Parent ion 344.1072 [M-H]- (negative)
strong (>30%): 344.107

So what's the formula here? C17H19N3O3S. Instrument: Orbitrap ID-X. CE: NCE 20.
